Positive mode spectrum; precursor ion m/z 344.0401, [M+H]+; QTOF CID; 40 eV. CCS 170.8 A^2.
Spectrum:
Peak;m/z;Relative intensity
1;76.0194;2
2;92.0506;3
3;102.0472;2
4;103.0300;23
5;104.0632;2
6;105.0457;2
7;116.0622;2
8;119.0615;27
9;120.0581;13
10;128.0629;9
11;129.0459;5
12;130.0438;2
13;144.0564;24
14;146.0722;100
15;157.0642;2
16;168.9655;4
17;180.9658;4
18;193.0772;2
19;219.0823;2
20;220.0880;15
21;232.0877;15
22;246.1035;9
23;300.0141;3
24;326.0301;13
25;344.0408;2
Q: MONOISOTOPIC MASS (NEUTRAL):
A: 343.0320
Q: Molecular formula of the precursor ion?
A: C16H15BrN3O+
Q: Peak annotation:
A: 220.0880 C14H10N3+; 146.0722 C8H8N3+; 144.0564 C8H6N3+; 119.0615 C7H7N2+; 103.0300 C6H3N2+
Q: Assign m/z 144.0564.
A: C8H6N3+
Q: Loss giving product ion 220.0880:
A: C2H5BrO
Q: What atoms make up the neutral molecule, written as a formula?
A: C16H14BrN3O
Q: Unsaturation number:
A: 11
Q: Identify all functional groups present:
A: nitrile; benzene ring; pyridine; morpholine; aryl bromide
Q: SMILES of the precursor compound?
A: N#Cc1ccc(N2CCOC(c3ccccc3Br)C2)nc1
Q: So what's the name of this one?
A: 6-[2-(2-bromophenyl)morpholin-4-yl]pyridine-3-carbonitrile
